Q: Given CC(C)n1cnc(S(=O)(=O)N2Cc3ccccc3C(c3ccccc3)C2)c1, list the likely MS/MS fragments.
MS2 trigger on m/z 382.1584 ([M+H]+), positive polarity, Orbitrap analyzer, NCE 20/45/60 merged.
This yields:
91.0539	36
115.0539	100
117.0573	10
130.0649	17
165.0698	15
178.0777	61
179.0855	27
180.0933	11
190.0643	8
191.0484	35
193.1011	68
199.0171	14
208.1120	22
209.1202	8
382.1582	54
